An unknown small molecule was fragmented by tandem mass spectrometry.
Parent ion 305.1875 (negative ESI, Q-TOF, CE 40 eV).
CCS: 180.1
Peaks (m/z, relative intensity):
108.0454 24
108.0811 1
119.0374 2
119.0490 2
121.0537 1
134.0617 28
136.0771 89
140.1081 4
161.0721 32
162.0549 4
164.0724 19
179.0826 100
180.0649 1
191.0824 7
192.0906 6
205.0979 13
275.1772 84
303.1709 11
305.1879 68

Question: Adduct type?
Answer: [M-H]-
Question: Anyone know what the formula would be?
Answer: C17H26N2O3
Question: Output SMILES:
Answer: CCCC1(CO)CCN(C(=O)c2cc(C)c(CC)nc2O)C1
Question: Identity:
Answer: 6-ethyl-3-[3-(hydroxymethyl)-3-propylpyrrolidine-1-carbonyl]-5-methylpyridin-2-ol
